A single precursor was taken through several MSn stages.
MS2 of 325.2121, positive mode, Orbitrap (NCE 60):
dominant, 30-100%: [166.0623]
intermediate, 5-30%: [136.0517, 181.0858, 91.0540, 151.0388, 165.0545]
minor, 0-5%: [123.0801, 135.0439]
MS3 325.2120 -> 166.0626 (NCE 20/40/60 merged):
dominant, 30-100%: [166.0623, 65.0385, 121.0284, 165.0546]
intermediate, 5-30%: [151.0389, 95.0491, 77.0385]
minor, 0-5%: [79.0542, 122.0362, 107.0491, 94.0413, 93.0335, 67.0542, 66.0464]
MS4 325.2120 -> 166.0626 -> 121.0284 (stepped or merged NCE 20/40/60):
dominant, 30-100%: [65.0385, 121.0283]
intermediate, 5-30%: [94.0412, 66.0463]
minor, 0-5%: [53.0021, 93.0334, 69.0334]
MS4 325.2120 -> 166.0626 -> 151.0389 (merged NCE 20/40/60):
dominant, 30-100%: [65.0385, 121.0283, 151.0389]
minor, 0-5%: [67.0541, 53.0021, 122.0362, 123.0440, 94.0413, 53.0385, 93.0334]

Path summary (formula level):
C17H29N2O4+ -(C8H19N2O)-> C9H10O3+ -(C2H5O)-> C7H5O2+
C17H29N2O4+ -(C8H19N2O)-> C9H10O3+ -(CH3)-> C8H7O3+
1. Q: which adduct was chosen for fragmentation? [M+H]+
2. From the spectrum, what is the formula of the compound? C17H28N2O4
3. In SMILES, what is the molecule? COc1ccc(CNCCCN2CCOCC2)c(OC)c1OC
